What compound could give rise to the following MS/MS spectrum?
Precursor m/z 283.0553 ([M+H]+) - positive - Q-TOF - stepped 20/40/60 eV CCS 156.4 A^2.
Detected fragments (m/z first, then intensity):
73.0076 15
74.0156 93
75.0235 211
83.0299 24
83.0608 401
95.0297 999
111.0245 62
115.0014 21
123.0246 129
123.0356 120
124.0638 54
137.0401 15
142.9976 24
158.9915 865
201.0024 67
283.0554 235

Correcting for [M+H]+, the parent compound comes out at 283.0553 - 1.0073 = 282.0480 Da.
54 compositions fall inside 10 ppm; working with C12H11FN2O3S (+2.1 ppm; RDBE 8).
So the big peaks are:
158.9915 C6H4FO2S+, loss of C6H8N2O
95.0297 C6H4F+, loss of C6H8N2O3S
83.0608 C4H7N2+, loss of C8H5FO3S
74.0156 C6H2+, loss of C6H10FN2O3S
Hence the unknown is O=S(=O)(Cc1nc(C2CC2)no1)c1ccccc1F, corresponding to C12H11FN2O3S.
